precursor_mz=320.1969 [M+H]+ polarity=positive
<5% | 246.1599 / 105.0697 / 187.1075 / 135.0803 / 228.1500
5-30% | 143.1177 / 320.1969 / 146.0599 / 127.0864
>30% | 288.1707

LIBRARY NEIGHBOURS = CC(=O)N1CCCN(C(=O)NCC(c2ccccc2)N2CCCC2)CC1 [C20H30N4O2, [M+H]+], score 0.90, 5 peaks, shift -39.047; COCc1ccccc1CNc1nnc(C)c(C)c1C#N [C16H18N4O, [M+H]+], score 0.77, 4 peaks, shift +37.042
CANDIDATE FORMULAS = C17H25N3O3 (+0.1 ppm), C15H27F2N3S (+0.8 ppm), C10H25N9OS (-2.0 ppm), C10H22FN9O2 (+4.9 ppm); 8 CHNOPSFCl formulas within 5 ppm
FORMULA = C17H25N3O3
NAME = 4-acetyl-N-{[2-(methoxymethyl)phenyl]methyl}-1,4-diazepane-1-carboxamide
SMILES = COCc1ccccc1CNC(=O)N1CCCN(C(C)=O)CC1
INSTRUMENT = Orbitrap ID-X
COLLISION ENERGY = NCE 15
